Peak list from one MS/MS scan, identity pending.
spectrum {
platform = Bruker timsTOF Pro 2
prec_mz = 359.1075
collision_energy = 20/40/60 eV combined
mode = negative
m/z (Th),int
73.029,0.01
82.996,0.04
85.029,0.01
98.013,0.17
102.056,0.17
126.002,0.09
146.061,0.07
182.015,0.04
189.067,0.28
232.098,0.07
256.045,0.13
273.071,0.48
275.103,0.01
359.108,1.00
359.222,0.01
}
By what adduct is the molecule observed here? [M-H]-
Top-ranked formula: C18H20N2O4S
Resolved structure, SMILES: CC(CNC(=O)C(Cc1ccccc1)NC(=O)c1cccs1)C(=O)O
